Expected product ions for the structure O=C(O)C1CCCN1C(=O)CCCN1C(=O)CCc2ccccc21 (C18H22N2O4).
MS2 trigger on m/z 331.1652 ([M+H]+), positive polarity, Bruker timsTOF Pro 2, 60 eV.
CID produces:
strong (>30%): 132.081 170.097
medium (5-30%): 91.055 106.066 117.058 130.066 131.073 146.097 148.076 160.076 174.092 188.108
Ion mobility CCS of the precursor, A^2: 176.5
